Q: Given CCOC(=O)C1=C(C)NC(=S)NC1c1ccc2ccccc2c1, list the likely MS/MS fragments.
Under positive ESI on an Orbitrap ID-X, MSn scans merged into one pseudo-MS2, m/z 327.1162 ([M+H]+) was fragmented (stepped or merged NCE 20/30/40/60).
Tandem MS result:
# intense [above 30% of base peak]
176.0620 [C14H8+]; 177.0698 [C14H9+]; 181.0647; 205.0648 [C15H9O+]; 222.0915 [C15H12NO+]; 223.0755 [C15H11O2+]; 251.1069 [C17H15O2+]; 327.1161 [C18H19N2O2S+]
